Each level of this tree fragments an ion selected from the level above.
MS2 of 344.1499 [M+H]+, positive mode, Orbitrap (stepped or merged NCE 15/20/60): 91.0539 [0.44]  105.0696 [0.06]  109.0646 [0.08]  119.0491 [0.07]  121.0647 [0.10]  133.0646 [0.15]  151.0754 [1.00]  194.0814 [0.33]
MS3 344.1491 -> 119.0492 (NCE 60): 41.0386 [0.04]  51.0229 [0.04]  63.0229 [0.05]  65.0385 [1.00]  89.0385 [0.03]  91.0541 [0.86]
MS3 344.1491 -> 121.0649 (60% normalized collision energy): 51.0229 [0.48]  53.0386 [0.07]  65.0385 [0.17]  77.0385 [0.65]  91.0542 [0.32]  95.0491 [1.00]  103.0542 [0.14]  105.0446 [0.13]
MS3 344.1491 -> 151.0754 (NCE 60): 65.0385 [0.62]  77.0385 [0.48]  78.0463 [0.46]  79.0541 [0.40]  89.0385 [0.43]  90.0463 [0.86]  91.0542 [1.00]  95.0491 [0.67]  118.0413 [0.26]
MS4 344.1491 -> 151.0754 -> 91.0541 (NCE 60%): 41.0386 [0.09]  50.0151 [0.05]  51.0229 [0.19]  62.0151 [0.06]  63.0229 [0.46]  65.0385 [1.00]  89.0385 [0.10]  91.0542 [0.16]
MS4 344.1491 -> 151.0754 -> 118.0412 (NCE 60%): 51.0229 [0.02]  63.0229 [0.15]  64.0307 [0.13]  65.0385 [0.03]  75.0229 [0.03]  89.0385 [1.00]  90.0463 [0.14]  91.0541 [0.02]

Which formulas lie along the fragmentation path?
C19H22NO5+ -(C11H15NO4)-> C8H7O+
C19H22NO5+ -(C11H13NO4)-> C8H9O+
C19H22NO5+ -(C10H11NO3)-> C9H11O2+ -(C2H4O2)-> C7H7+
C19H22NO5+ -(C10H11NO3)-> C9H11O2+ -(CH5O)-> C8H6O+
Best-fit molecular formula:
C19H21NO5
In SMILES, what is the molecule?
COc1ccc(C(CO)N(C)C(=O)c2cc(C(=O)O)ccc2C)cc1
